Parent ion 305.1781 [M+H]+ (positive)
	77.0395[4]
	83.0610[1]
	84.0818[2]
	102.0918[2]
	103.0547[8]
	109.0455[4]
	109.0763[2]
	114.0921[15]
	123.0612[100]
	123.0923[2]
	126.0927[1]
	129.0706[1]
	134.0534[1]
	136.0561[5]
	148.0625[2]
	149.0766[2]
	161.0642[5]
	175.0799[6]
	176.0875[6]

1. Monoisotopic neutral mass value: 304.1699
2. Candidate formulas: C15H28O4S (0.0 ppm), C16H21FN4O (+2.9 ppm), C16H29FS2 (+4.4 ppm), C19H20N4 (+6.7 ppm), C11H24N6O2S (+8.8 ppm); 17 CHNOPSFCl formulas within 10 ppm
3. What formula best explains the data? C16H21FN4O
4. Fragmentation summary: 123.0612 C8H8F+, 114.0921 C6H12NO+, 103.0547 C8H7+
5. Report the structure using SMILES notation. Cc1cc(F)ccc1Cn1cc(CN2CCCC2CO)nn1
6. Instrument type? Bruker timsTOF Pro 2
7. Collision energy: 40 eV
8. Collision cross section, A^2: 176.6
